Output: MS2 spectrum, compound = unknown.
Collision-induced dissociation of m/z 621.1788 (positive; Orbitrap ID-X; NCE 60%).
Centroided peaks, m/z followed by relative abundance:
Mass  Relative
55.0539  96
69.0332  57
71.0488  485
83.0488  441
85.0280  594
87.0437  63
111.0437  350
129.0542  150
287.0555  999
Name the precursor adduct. [M+H]+. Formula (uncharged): C29H32O15. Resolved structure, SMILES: CC(=O)OC1C(O)C(C)OC(Oc2c(-c3ccc(O)cc3)oc3cc(OC4OC(C)C(O)C(O)C4O)cc(O)c3c2=O)C1O.
